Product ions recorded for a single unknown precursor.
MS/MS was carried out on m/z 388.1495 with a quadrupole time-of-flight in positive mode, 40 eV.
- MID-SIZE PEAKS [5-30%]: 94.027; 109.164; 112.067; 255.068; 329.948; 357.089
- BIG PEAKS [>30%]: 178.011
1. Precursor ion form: [M+H]+
2. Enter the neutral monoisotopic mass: 387.1417
3. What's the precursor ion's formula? C20H23FN3O2S+
4. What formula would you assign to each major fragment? 178.011 C9H5FNS+
5. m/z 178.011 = C9H5FNS+
6. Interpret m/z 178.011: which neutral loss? C11H18N2O2
7. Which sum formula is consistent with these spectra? C20H22FN3O2S
8. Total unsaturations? 11
9. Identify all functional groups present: amide; benzene ring; thiazole; aryl fluoride
10. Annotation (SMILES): O=C(NC1(C(=O)NCC2CC2)CCCC1)c1cnc(-c2ccccc2F)s1
11. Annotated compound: N-{1-[(cyclopropylmethyl)carbamoyl]cyclopentyl}-2-(2-fluorophenyl)-1,3-thiazole-5-carboxamide
